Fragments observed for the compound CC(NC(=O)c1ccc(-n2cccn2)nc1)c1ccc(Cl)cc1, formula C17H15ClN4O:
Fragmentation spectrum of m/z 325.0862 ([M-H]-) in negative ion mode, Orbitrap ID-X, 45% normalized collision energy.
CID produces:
strong (>30%): 67.0295 117.0451 144.0559
medium (5-30%): 164.9977 180.0211
weak (<5%): 40.0188 94.0292 111.0000 188.0455
